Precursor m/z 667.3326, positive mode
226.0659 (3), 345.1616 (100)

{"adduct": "[2M+Na]+", "neutral_mass": "322.1715", "formula": "C17H26N2O2S", "groups": "amide; piperidine; thiophene", "smiles": "CCCC(=O)NCC1CCCN(C(=O)c2cc(C)sc2C)C1", "instrument": "Bruker timsTOF Pro 2", "collision_energy": "60 eV", "ccs": "252.8"}
